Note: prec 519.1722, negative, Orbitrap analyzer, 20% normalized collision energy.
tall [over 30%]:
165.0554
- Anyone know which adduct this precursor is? [M+HCOO]-
- Chemical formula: C21H30O12
- Can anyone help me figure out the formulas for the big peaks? 165.0554 C9H9O3-
- Compound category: Organic oxygen compounds > Organooxygen compounds > Carbohydrates and carbohydrate conjugates
- Deduced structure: COc1cc(C(C)=O)ccc1OC1OC(COC2OC(C)C(O)C(O)C2O)C(O)C(O)C1O
- What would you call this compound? 2-methoxy-4-acetylphenol 1-O-alpha-rhamnopyranosyl-(1''->6')-beta-glucopyranoside
